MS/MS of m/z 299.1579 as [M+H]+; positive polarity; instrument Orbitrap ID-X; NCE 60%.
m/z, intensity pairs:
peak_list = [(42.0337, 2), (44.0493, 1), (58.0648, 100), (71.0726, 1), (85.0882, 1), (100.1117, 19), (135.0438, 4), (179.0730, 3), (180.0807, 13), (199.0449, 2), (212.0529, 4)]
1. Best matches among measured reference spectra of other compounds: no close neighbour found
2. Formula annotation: C18H22N2S
3. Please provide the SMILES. CC(CN(C)C)CN1c2ccccc2Sc2ccccc21
4. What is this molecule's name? trimeprazine
